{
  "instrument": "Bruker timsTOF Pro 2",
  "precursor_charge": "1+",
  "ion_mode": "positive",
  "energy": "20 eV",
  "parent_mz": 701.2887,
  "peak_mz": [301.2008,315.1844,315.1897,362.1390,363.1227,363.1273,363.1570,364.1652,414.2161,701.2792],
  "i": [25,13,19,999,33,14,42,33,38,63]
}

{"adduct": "[2M+Na]+", "formula": "C18H18FN5O", "fragments": "362.1390 C18H18FN5NaO+"}
